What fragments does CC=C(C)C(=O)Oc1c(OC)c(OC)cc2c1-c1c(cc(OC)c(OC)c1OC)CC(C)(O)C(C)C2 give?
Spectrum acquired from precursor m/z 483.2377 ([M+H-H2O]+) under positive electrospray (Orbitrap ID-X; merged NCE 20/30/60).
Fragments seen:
abundant: 83.0488, 55.0540
low abundance: 483.2374, 401.1963
